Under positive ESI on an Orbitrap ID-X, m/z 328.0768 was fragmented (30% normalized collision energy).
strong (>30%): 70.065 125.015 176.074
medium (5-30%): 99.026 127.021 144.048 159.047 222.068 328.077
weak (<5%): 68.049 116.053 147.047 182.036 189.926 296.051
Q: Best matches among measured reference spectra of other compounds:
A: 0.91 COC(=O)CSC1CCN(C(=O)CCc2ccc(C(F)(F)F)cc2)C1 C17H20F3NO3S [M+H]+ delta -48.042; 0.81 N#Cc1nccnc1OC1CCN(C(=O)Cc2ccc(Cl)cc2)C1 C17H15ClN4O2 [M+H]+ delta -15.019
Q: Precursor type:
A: [M+H]+
Q: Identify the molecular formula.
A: C15H18ClNO3S
Q: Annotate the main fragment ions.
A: 176.074 C7H14NO2S+; 125.015 C7H6Cl+; 70.065 C4H8N+
Q: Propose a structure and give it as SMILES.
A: c1(Cl)ccccc1CC(=O)N1CCC(SCC(=O)OC)C1
